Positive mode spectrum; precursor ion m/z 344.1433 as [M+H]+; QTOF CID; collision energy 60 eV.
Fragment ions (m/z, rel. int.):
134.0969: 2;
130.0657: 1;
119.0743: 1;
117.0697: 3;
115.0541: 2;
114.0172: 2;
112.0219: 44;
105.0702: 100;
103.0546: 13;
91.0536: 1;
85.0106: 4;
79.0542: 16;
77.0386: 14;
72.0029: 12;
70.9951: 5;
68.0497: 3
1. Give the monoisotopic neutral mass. 343.1354
2. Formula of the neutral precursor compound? C18H21N3O2S
3. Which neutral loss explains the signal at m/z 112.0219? C13H16N2O2
4. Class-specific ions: 77.0386 = phenyl
5. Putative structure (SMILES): Cc1csc(CNC(=O)C2CC(=O)N(CCc3ccccc3)C2)n1
